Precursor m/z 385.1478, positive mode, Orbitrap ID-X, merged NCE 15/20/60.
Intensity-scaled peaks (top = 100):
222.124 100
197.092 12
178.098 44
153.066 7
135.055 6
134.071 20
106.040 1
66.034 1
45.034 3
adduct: [M+H]+
formula: C17H19F3N4O3
smiles: CC1Cc2c(C(=O)NCCOc3ncccc3C(F)(F)F)n[nH]c2C(C)O1
